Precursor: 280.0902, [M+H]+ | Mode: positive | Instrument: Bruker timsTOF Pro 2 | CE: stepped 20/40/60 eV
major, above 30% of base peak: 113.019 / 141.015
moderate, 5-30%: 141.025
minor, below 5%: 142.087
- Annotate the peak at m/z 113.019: C6H3F2+
- Formula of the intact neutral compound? C13H11F2N3O2
- What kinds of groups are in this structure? amide, benzene ring, aryl fluoride
- Any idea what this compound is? N-[(3-cyclopropyl-1,2,4-oxadiazol-5-yl)methyl]-2,3-difluorobenzamide
- Give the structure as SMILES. O=C(NCc1nc(C2CC2)no1)c1cccc(F)c1F
